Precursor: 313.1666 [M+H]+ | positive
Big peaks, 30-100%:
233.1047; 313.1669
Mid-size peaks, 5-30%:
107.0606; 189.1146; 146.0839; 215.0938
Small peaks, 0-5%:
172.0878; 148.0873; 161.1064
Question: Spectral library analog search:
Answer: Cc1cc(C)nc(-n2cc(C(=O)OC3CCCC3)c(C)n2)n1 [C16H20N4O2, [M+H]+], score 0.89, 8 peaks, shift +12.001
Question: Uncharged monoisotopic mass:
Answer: 312.1586
Question: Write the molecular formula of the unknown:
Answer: C17H20N4O2
Question: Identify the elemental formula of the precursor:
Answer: C17H21N4O2+
Question: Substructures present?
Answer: ester; pyrazole; pyrimidine
Question: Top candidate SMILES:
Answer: Cc1cc(C)nc(-n2cc(C(=O)OC3(C4CC4)CC3)c(C)n2)n1
Question: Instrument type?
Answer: Bruker timsTOF Pro 2
Question: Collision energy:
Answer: stepped 20/40/60 eV
Question: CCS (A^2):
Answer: 180.6
